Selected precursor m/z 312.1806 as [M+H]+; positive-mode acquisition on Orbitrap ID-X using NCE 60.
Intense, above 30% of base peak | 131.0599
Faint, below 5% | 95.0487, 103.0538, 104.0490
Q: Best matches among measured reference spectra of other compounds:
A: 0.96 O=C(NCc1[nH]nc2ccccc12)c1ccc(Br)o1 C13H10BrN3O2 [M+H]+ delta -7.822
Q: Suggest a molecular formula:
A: C17H21N5O
Q: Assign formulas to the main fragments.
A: 131.0599 C8H7N2+, 95.0487 C6H7O+
Q: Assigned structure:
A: OC1CC(Cn2cccn2)CC1NCc1cccc2cn[nH]c12
